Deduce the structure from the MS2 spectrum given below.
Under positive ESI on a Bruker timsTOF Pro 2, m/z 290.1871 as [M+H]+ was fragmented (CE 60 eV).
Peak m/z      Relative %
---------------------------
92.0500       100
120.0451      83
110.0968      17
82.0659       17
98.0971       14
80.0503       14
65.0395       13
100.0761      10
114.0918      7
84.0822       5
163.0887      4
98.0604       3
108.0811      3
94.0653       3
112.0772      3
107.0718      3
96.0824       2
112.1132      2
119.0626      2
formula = C16H23N3O2
groups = amide; tertiary amine; pyridine; piperidine; morpholine
smiles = CCN1CCC2C(C1)OCCN2C(=O)Cc1cccnc1
